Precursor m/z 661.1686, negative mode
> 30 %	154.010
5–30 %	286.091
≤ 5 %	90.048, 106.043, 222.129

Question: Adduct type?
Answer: [2M-H]-
Question: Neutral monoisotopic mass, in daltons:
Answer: 331.0878
Question: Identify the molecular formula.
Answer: C17H17NO4S
Question: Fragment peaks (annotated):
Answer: 286.091 C16H16NO2S-, 154.010 C7H6O2S-, 106.043 C7H6O-, 90.048 C7H6-
Question: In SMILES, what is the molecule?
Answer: Cc1cccc2c1CCN2S(=O)(=O)c1ccc(CC(=O)O)cc1
Question: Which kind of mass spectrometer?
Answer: Bruker timsTOF Pro 2
Question: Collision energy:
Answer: 60 eV
Question: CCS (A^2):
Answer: 232.1
